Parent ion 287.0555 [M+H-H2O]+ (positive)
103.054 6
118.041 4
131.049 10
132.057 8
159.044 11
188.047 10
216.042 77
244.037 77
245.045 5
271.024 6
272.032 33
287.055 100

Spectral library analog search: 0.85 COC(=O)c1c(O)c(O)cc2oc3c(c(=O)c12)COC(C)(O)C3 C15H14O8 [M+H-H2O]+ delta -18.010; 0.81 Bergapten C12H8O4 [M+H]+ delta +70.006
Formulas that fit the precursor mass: C13H12ClF3N2O (-0.8 ppm), C10H15F3O5S (-1.5 ppm), C15H12O7 (+1.6 ppm), C13H14F2O4S (+2.3 ppm), C10H13ClF4N2O2 (-4.5 ppm); 32 CHNOPSFCl formulas within 5 ppm
Top-ranked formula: C15H12O7
Precursor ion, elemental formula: C15H11O6+
Give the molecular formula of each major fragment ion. 272.032 C14H8O6+; 244.037 C13H8O5+; 216.042 C12H8O4+; 188.047 C11H8O3+; 159.044 C10H7O2+
Unsaturation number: 10
What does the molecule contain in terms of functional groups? carboxylic acid, phenol, methoxy, benzene ring
Q: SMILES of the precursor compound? COc1cc2oc3c(c(=O)c2c(C(=O)O)c1O)COC(C)=C3
Instrument: Orbitrap ID-X, MSn scans merged into one pseudo-MS2
CE: NCE 20/40/45/60 merged
